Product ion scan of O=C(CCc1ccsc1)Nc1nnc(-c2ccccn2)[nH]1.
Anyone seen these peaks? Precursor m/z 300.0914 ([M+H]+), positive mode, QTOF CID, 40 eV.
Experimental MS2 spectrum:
<mzs>97.0109 105.0450 107.0608 111.0267 121.0109 162.0779</mzs>
<intensities>180 54 158 66 29 1000</intensities>
